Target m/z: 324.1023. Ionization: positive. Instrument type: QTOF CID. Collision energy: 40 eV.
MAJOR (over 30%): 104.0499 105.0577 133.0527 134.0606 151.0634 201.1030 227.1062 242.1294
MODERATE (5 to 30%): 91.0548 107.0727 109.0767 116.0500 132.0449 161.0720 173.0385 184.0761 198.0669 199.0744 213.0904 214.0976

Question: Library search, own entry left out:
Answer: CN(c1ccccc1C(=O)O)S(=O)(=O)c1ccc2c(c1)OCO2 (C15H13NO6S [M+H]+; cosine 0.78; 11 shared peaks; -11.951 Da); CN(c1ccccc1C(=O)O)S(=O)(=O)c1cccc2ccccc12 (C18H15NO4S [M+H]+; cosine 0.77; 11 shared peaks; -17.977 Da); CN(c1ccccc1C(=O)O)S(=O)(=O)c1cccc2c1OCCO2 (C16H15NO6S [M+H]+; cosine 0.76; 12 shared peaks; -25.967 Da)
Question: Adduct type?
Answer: [M+H]+
Question: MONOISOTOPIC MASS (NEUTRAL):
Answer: 323.0940
Question: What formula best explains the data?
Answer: C14H17N3O4S
Question: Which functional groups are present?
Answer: carboxylic acid, aniline nitrogen, sulfonamide, benzene ring, imidazole
Question: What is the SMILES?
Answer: CCn1cc(S(=O)(=O)N(C)c2ccccc2C(=O)O)nc1C
Question: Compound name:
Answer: 2-(N-methyl-1-ethyl-2-methyl-1H-imidazole-4-sulfonamido)benzoic acid
